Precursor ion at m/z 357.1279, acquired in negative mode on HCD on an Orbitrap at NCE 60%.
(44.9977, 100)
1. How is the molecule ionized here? [M+HCOO]-
2. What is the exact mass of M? 312.1297
3. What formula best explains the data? C12H19F3N2O4
4. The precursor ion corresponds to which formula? C13H20F3N2O6-
5. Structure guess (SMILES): O=C(NCC1COCCO1)N1CCC(O)(C(F)(F)F)CC1
